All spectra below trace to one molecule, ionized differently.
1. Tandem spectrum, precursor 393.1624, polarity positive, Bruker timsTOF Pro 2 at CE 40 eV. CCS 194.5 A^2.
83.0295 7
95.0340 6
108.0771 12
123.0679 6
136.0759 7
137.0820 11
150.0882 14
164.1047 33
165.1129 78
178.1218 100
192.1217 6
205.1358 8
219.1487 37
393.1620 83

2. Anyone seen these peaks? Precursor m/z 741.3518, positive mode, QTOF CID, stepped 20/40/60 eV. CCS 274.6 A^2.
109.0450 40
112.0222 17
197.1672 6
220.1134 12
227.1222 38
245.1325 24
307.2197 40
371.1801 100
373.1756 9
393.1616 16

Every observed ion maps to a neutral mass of 370.1732 from 393.1624 as [M+Na]+, 370.1723 from 741.3518 as [2M+H]+.
Q: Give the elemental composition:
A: C18H27FN2O3S
Q: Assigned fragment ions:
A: from the [2M+H]+ precursor, 371.1801 C18H28FN2O3S+; 109.0450 C7H6F+
Q: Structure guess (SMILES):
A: CC(NC(=O)C1CCN(S(=O)(=O)Cc2ccc(F)cc2)CC1)C(C)C
Q: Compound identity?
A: 1-[(4-fluorophenyl)methanesulfonyl]-N-(3-methylbutan-2-yl)piperidine-4-carboxamide
